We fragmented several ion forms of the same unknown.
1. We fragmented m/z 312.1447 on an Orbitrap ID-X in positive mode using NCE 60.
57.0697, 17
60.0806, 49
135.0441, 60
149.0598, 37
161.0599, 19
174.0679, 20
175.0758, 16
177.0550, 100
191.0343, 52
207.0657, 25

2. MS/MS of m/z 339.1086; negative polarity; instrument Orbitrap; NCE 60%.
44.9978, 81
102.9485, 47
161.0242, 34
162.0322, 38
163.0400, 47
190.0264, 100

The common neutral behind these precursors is 294.1109 from 312.1447 as [M+NH4]+, 294.1104 from 339.1086 as [M+HCOO]-.
So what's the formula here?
C15H18O6
Q: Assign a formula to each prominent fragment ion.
from the [M+NH4]+ precursor, 207.0657 C11H11O4+, 191.0343 C10H7O4+, 177.0550 C10H9O3+, 149.0598 C9H9O2+, 135.0441 C8H7O2+
What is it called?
3-(2,4-dihydroxypentyl)-8-hydroxy-6-methoxyisochromen-1-one
Candidate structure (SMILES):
COc1cc(O)c2c(=O)oc(CC(O)CC(C)O)cc2c1
